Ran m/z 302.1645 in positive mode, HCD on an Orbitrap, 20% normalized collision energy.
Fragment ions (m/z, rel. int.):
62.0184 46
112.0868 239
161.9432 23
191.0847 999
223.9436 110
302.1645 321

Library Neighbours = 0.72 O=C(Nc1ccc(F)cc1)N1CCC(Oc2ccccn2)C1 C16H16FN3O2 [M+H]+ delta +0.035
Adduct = [M+H]+
Formula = C12H23N5O2S
Smiles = CCn1c(C)nnc1CN1CCCCC1CS(N)(=O)=O
